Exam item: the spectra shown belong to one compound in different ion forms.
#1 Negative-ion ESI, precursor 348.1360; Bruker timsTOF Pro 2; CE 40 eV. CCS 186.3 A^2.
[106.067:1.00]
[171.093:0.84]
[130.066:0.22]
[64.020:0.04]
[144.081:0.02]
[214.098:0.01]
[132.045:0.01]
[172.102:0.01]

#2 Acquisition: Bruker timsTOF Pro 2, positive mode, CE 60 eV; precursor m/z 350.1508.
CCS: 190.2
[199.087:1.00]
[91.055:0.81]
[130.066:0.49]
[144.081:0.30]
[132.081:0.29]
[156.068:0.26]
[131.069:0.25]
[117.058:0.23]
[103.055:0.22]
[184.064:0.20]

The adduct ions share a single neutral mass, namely 349.1433 from 348.1360 as [M-H]-; 349.1435 from 350.1508 as [M+H]+.
formula	C20H19N3O3
fragments	from the [M+H]+ precursor, 199.087 C12H11N2O+, 156.068 C10H8N2+, 117.058 C8H7N+, 103.055 C8H7+, 91.055 C7H7+
smiles	Cc1cccc(-n2ncc(C(=O)Nc3cccc(C(=O)O)c3C)c2C)c1
